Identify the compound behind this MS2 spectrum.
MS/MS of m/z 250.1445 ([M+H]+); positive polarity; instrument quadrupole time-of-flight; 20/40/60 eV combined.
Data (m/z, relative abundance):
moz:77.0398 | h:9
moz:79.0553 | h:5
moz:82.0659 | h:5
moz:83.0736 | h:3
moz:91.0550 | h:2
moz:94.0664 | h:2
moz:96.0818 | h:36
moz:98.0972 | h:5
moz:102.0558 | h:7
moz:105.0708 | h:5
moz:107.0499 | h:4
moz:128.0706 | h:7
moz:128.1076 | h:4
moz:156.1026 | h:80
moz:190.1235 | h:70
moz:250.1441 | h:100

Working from [M+H]+: M = 250.1445 - 1.0073 = 249.1372 Da.
My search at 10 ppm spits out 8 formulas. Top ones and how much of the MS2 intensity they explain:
C11H20FNO4 -1.7 ppm, 96%
C14H19NO3 +2.9 ppm, 100%
C8H20N5O2P +7.1 ppm, 92%
C7H16FN7O2 +9.1 ppm, 97%
Taking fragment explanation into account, C14H19NO3 ranks highest (+2.9 ppm; RDBE 6).
Breaking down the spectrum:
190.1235 C12H16NO+, loss of C2H4O2
156.1026 C8H14NO2+, loss of C6H6O
128.0706 C6H10NO2+, loss of C8H10O
102.0558 C4H8NO2+, loss of C10H12O
98.0972 C6H12N+, loss of C8H8O3
96.0818 C6H10N+, loss of C8H10O3
82.0659 C5H8N+, loss of C9H12O3
79.0553 C6H7+, loss of C8H13NO3
77.0398 C6H5+, loss of C8H15NO3; phenyl
With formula C14H19NO3, the structure that explains the spectrum is COC(=O)CN1CCCC1COc1ccccc1.
